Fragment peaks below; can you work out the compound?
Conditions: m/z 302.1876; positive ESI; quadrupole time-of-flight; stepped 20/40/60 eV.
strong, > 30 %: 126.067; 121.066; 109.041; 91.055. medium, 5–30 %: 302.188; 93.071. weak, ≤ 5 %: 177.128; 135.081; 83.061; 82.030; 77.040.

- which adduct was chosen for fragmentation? [M+H]+
- Elemental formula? C17H23N3O2
- Contained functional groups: amide; methoxy; benzene ring; pyrazole
- What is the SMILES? COc1ccccc1CC(NC(=O)c1cnn(C)c1)C(C)C
